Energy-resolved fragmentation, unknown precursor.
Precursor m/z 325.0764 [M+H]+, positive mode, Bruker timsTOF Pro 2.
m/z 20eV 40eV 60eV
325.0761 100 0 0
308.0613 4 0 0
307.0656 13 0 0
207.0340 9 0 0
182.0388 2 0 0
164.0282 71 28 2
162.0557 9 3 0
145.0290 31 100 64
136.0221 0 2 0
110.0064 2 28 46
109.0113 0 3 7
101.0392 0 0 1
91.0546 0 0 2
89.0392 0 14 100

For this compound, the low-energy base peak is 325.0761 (C16H13N4O2S+) and the high-energy base peak is 89.0392 (C7H5+).
What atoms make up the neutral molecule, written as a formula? C16H12N4O2S
Deduced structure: c1(-c2cccs2)n[nH]c(CNC(=O)c2cc3ccccc3o2)n1
Best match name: N-{[3-(thiophen-2-yl)-1H-1,2,4-triazol-5-yl]methyl}-1-benzofuran-2-carboxamide
